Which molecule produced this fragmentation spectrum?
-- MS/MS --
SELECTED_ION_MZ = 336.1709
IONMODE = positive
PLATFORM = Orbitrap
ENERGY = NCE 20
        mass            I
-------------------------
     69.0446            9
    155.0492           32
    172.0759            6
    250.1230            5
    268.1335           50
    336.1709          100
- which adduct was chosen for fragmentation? [M+H]+
- From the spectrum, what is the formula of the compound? C20H21N3O2
- 2D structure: O=C(NC1CC(Cn2ccnc2)CC1O)c1ccc2ccccc2c1
